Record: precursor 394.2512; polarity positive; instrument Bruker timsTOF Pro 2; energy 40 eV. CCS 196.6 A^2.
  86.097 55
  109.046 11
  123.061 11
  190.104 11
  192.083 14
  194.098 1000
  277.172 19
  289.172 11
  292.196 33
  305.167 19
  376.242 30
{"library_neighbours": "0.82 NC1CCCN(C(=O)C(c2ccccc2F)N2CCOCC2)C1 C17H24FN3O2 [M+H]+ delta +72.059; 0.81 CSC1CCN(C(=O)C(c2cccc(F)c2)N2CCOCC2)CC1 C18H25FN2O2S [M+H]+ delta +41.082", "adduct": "[M+H]+", "neutral_mass": "393.2428", "candidate_formulas": "C13H31N9O5 (-2.3 ppm), C21H32FN3O3 (+2.9 ppm), C16H32F5N3O2 (+6.2 ppm), C16H35N5O4S (+7.5 ppm), C19H32ClN7 (+8.0 ppm); 37 CHNOPSFCl formulas within 10 ppm", "formula": "C21H32FN3O3", "fragments": "292.196 C17H25FN2O+; 194.098 C11H13FNO+; 86.097 C5H12N+", "groups": "amide, alcohol, tertiary amine, benzene ring, piperidine, morpholine, aryl fluoride", "smiles": "C1CN(C(C)C)CCC1(O)CNC(=O)C(c1ccccc1F)N1CCOCC1"}
